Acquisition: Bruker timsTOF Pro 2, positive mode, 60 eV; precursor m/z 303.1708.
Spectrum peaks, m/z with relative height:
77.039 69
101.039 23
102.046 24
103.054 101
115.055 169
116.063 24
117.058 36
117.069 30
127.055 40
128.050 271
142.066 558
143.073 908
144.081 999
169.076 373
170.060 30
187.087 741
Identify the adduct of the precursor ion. [M+H]+. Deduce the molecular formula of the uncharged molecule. C17H22N2O3. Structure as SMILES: COCC(C)(CCO)NC(=O)c1ccc2nc(C)ccc2c1.
